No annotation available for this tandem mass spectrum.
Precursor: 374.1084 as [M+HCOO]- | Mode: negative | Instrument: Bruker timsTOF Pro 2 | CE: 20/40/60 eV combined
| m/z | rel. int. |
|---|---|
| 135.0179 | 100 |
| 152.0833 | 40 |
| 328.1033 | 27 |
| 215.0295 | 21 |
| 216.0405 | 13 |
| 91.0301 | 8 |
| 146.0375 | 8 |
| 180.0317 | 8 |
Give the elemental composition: C13H14F3N5O2
Enter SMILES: C(F)(F)(F)c1ccn(Cc2cc(C(=O)N3CCC(N)C3)no2)n1
